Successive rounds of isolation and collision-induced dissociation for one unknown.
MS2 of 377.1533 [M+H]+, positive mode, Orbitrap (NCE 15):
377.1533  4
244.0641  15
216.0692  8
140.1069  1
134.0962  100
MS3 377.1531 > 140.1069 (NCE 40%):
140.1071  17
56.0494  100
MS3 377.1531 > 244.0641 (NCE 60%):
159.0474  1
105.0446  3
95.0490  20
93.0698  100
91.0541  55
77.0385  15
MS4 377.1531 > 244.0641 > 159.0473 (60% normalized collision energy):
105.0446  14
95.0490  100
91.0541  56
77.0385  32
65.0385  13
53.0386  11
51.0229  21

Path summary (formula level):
C19H25N2O4S+ -(C11H11NO3S)-> C8H14NO+
C19H25N2O4S+ -(C9H11N)-> C10H14NO4S+ -(C3H3NO2)-> C7H11O2S+
{"formula": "C19H24N2O4S", "smiles": "O=C(NCC(=O)N1CCCc2ccccc21)C1CC12CCS(=O)(=O)CC2"}
